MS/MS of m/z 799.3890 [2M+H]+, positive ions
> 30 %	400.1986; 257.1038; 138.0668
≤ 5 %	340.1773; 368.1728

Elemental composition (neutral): C20H25N5O4
Determine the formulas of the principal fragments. 400.1986 C20H26N5O4+; 368.1728 C19H22N5O3+; 340.1773 C18H22N5O2+; 257.1038 C13H13N4O2+; 138.0668 C6H8N3O+
Putative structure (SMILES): COC(=O)C1CCCCN1C(=O)c1cccc(NC(=O)CCc2cn(C)nn2)c1
Which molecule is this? methyl 1-{3-[3-(1-methyl-1H-1,2,3-triazol-4-yl)propanamido]benzoyl}piperidine-2-carboxylate
Instrument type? Bruker timsTOF Pro 2
CE: 20/40/60 eV combined
Collision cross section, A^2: 269.1
